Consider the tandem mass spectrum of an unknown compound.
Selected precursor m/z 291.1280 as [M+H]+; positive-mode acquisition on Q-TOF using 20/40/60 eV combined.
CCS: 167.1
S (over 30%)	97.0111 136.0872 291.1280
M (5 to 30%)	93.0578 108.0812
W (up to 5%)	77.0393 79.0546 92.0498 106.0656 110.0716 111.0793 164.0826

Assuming [M+H]+, what neutral mass results? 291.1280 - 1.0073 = 290.1207 Da.
29 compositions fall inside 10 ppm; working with C14H18N4OS (+2.0 ppm; RDBE 8).
Consistent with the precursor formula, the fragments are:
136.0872 C7H10N3+, loss of C7H9NOS
108.0812 C7H10N+, loss of C7H9N3OS
106.0656 C7H8N+, loss of C7H11N3OS
97.0111 C5H5S+, loss of C9H14N4O
93.0578 C6H7N+, loss of C8H12N3OS
Here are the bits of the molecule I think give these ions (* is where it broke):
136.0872 *C1CCc2nnn(C)c2C1
97.0111 *Cc1ccsc1
The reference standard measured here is N,1-dimethyl-N-[(thiophen-3-yl)methyl]-4,5,6,7-tetrahydro-1H-1,2,3-benzotriazole-6-carboxamide, C14H18N4OS, CN(Cc1ccsc1)C(=O)C1CCc2nnn(C)c2C1.
Stereochemistry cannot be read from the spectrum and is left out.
